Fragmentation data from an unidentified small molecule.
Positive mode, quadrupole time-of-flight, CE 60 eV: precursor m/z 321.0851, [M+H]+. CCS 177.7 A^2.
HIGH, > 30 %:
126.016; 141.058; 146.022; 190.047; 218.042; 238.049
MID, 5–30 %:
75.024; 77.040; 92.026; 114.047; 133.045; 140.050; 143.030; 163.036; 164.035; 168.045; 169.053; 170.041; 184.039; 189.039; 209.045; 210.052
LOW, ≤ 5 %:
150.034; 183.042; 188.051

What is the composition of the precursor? C16H12F3N2O2+. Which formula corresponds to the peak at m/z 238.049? C12H7F3NO+. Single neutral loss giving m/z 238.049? C4H5NO. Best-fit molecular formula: C16H11F3N2O2. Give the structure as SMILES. C#CCNC(=O)c1ccc(Oc2ccc(C(F)(F)F)cn2)cc1.
